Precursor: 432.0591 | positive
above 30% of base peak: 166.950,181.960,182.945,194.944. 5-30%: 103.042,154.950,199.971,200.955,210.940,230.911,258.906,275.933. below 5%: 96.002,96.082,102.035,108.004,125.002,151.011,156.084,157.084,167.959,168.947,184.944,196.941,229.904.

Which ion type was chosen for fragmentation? [M+H]+
Which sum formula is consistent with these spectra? C16H22BrN3O4S
Assign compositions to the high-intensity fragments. 275.933 C8H7BrNO3S+, 258.906 C8H4BrO3S+, 194.944 C8H4BrO+, 181.960 C7H5BrN+, 166.950 C7H4Br+
Best-matching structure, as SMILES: CCNC(=O)C1CCN(C(=O)c2cc(Br)cc(S(N)(=O)=O)c2C)CC1
Instrument: Bruker timsTOF Pro 2
CE: 60 eV
Collision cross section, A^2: 194.6
